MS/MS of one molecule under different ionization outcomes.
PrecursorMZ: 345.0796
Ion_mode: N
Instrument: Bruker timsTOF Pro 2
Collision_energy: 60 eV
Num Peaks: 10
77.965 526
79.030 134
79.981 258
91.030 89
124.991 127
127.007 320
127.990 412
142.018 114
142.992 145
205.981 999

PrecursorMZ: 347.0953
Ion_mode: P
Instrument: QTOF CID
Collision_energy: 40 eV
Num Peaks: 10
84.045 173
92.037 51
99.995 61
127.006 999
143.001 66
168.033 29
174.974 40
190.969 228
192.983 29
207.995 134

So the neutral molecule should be 346.0869 from 345.0796 as [M-H]-; 346.0880 from 347.0953 as [M+H]+.
Anyone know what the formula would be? C13H19ClN4O3S
Determine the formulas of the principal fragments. from the [M+H]+ precursor, 190.969 C5H4ClN2O2S+, 174.974 C5H4ClN2OS+, 127.006 C5H4ClN2+, 92.037 C5H4N2+, 84.045 C4H6NO+
Top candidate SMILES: CC(C)(C)N1CC(NS(=O)(=O)c2cc(Cl)cnc2N)CC1=O
So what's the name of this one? 2-amino-N-(1-tert-butyl-5-oxopyrrolidin-3-yl)-5-chloropyridine-3-sulfonamide
